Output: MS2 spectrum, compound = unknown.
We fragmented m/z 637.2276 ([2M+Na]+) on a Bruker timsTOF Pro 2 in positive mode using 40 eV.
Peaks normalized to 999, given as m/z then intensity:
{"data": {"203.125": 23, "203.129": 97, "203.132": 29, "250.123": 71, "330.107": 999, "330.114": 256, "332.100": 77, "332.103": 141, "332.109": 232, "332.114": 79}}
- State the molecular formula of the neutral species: C14H18ClN5O
- Which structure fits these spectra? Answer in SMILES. CCN1CCN(C(=O)c2cc(Cl)c[nH]2)CC1c1ncc[nH]1
